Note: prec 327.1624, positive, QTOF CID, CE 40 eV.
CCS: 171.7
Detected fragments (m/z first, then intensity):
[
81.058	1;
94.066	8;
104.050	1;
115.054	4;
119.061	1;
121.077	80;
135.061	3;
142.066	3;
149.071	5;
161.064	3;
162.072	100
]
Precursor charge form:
[M+H]+
Determine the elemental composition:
C18H19FN4O
SMILES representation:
O=C(NCCc1c[nH]c2ccc(F)cc12)C1CCc2cn[nH]c2C1
